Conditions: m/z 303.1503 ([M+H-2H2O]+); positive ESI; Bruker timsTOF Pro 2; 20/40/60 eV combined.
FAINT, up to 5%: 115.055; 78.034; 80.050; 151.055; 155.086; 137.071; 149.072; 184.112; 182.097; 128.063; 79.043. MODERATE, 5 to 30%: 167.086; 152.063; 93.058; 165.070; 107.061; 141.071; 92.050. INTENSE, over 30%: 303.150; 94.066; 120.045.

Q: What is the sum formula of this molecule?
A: C20H22N2O3
Q: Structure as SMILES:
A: CC(C)OCc1ccc(C(=O)Nc2ccc3c(c2)C(=O)NCC3)cc1
